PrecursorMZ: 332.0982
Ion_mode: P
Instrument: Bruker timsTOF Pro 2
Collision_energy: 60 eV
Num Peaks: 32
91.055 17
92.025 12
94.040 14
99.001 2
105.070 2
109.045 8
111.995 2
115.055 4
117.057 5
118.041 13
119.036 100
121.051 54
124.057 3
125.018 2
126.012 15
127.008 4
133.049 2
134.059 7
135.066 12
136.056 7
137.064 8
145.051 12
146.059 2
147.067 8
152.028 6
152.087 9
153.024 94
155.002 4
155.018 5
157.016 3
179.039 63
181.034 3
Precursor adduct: [M+H]+. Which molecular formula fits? C15H14FN5OS. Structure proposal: Cc1ccc(F)cc1NC(=O)C(C)Sc1ncnc2[nH]cnc12. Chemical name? N-(5-fluoro-2-methylphenyl)-2-(9H-purin-6-ylsulfanyl)propanamide.
